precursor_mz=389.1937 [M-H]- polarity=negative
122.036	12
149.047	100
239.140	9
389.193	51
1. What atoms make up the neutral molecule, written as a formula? C18H26N6O4
2. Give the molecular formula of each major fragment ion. 239.140 C12H19N2O3-; 149.047 C6H5N4O-
3. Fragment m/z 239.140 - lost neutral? C6H6N4O
4. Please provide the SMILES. CC(NC(=O)CCC(=O)Nc1ccc2[nH]c(=O)[nH]c2n1)C(C)N1CCOCC1
5. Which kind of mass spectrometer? Bruker timsTOF Pro 2
6. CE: 20/40/60 eV combined
7. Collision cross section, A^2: 190.5
